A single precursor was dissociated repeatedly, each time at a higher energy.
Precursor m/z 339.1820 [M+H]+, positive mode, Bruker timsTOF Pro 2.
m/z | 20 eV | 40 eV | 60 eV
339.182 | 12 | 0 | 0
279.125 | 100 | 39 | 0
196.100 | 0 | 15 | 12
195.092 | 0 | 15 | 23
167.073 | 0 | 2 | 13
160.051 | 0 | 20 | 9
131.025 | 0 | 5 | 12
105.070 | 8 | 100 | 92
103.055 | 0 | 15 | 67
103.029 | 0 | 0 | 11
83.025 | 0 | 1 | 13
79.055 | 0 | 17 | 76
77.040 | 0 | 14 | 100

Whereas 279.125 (C16H15N4O+) is the most intense fragment under gentle conditions, 77.040 (C6H5+) prevails under harsh ones.
{"fragments": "279.125 C16H15N4O+; 196.100 C13H12N2+; 195.092 C13H11N2+; 167.073 C12H9N+; 160.051 C8H6N3O+; 131.025 C7H3N2O+; 105.070 C8H9+; 103.055 C8H7+", "formula": "C19H22N4O2", "smiles": "Cc1noc(-c2ccnc(NCc3cccc(COC(C)C)c3)c2)n1", "name": "4-(3-methyl-1,2,4-oxadiazol-5-yl)-N-({3-[(propan-2-yloxy)methyl]phenyl}methyl)pyridin-2-amine"}
